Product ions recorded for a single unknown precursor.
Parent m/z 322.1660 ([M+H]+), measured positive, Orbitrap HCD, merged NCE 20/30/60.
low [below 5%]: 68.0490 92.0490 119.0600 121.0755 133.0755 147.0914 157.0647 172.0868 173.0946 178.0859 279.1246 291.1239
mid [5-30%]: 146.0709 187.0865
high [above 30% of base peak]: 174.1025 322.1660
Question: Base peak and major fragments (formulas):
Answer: 187.0865 C11H11N2O+; 174.1025 C10H12N3+; 146.0709 C8H8N3+
Question: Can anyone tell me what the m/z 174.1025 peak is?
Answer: C10H12N3+
Question: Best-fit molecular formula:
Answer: C18H19N5O
Question: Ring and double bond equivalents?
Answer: 12
Question: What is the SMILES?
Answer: CN(c1nc2ccccc2o1)C1CN(c2cc3c(nn2)CCC3)C1
Question: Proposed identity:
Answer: N-(1-{5H,6H,7H-cyclopenta[c]pyridazin-3-yl}azetidin-3-yl)-N-methyl-1,3-benzoxazol-2-amine
